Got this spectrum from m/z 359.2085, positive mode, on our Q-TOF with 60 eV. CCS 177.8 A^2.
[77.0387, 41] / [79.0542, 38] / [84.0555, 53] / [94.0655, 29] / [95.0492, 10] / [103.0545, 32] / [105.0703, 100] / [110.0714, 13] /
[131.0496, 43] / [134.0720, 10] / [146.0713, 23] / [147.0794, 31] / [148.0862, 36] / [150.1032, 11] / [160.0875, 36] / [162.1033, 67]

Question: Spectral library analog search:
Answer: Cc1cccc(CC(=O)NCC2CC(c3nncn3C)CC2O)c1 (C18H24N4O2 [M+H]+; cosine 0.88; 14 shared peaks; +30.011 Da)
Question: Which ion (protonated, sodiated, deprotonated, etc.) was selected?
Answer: [M+H]+
Question: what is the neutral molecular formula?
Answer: C19H26N4O3
Question: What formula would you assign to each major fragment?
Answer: 162.1033 C9H12N3+; 105.0703 C8H9+; 84.0555 C3H6N3+
Question: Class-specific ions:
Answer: 77.0387 = phenyl
Question: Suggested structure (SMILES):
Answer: COCc1cccc(CC(=O)NCC2CC(c3nncn3C)CC2O)c1
